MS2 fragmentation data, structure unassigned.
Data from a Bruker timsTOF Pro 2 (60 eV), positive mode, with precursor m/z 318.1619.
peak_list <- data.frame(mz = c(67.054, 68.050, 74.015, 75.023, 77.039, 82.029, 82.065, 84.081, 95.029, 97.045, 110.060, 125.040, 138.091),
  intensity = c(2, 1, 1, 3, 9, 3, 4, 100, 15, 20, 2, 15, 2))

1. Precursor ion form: [M+H]+
2. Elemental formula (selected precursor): C17H21FN3O2+
3. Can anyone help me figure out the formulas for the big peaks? 125.040 C7H6FO+, 97.045 C6H6F+, 95.029 C6H4F+, 84.081 C5H10N+, 82.065 C5H8N+, 77.039 C6H5+, 75.023 C6H3+
4. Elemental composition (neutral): C17H20FN3O2
5. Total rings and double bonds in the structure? 9
6. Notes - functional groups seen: amide; benzene ring; piperidine; pyrazole; aryl fluoride
7. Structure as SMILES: C(=O)(CCOc1ccccc1F)N1CCCC(n2cccn2)C1
8. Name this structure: 3-(2-fluorophenoxy)-1-[3-(1H-pyrazol-1-yl)piperidin-1-yl]propan-1-one
